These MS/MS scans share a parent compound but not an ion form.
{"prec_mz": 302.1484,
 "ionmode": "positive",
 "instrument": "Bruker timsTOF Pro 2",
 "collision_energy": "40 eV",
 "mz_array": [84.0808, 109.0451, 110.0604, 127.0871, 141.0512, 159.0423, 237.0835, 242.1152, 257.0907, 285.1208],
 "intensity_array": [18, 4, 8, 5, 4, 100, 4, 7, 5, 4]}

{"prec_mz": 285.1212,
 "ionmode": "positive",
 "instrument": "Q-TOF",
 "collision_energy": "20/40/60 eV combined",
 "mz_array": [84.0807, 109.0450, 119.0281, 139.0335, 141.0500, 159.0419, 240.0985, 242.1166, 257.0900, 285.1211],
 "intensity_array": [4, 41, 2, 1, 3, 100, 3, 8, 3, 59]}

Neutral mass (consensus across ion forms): 301.1411 from 302.1484 as [M+H]+, 301.1405 from 285.1212 as [M+H-NH3]+
{"formula": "C14H18F3N3O", "fragments": "from the [M+H]+ precursor, 242.1152 C13H15F3N+; 159.0423 C8H6F3+; 127.0871 C6H11N2O+; 110.0604 C6H8NO+; 84.0808 C5H10N+", "smiles": "NC(=O)N1CCC(NCc2ccccc2C(F)(F)F)CC1"}
